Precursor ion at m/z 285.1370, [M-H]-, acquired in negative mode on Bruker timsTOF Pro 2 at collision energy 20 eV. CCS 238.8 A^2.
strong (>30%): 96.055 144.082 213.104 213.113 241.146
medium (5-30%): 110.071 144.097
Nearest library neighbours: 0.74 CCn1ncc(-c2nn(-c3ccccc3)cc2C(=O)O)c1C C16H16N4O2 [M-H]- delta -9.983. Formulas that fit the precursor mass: C9H24Cl2N6 (+1.1 ppm), C9H20F2N4O4 (-3.4 ppm), C15H18N4O2 (+4.5 ppm), C12H24F2O3S (+10.0 ppm); 24 CHNOPSFCl formulas within 10 ppm. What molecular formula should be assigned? C15H18N4O2. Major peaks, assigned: 241.146 C14H17N4-, 213.113 C12H13N4-, 144.082 C10H10N-. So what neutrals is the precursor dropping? CO2 (carbon dioxide) to 241.146. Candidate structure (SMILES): CCn1ncnc1CN1Cc2ccccc2C(C(=O)O)C1. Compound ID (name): 2-[(1-ethyl-1H-1,2,4-triazol-5-yl)methyl]-1,2,3,4-tetrahydroisoquinoline-4-carboxylic acid.
